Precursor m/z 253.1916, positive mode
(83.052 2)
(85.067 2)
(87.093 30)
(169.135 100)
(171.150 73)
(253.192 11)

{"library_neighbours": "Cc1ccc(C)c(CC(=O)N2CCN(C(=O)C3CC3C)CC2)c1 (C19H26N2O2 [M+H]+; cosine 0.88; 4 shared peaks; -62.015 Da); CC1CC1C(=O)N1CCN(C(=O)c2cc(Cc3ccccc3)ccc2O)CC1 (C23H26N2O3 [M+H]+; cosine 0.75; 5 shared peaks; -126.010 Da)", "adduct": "[M+H]+", "candidate_formulas": "C14H24N2O2 (+2.2 ppm), C11H25FN2O3 (-2.4 ppm), C9H25ClN6 (+5.6 ppm); 5 CHNOPSFCl formulas within 10 ppm", "formula": "C14H24N2O2", "fragments": "171.150 C9H19N2O+; 169.135 C9H17N2O+; 87.093 C4H11N2+", "smiles": "CC(C)CC(=O)N1CCN(C(=O)C2CCC2)CC1", "instrument": "Bruker timsTOF Pro 2", "collision_energy": "20 eV", "ccs": "165.5"}
